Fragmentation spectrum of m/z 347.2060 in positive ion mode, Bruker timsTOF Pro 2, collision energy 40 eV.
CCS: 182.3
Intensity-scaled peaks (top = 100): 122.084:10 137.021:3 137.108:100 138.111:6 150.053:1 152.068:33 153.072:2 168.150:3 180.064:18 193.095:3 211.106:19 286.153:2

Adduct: [M+H]+
Formula: C16H25F3N4O
Fragments: 211.106 C8H14F3N2O+, 193.095 C8H12F3N2+, 180.064 C7H9F3NO+, 152.068 C6H9F3N+, 137.108 C8H13N2+, 137.021 C5H4F3O+, 122.084 C7H10N2+
Smiles: CN1CC(C(=O)N(C)Cc2cc(C(C)(C)C)[nH]n2)C(C(F)(F)F)C1
Name: (3S,4S)-N-[(5-tert-butyl-1H-pyrazol-3-yl)methyl]-N,1-dimethyl-4-(trifluoromethyl)pyrrolidine-3-carboxamide
